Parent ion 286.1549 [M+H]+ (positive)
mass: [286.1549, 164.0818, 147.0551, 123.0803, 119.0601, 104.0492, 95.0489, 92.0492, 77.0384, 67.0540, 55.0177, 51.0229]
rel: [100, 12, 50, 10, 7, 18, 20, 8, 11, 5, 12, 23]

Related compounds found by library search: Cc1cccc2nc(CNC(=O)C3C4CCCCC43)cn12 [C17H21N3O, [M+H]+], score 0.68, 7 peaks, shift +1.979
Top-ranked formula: C16H19N3O2
Major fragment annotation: 147.0551 C8H7N2O+, 95.0489 C6H7O+, 51.0229 C4H3+
Compound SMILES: C1CCCC12CC2C(=O)NCc1ccc2c(N)noc2c1
Instrument: Orbitrap ID-X, MSn scans merged into one pseudo-MS2
Collision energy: merged NCE 15/20/30/40/60
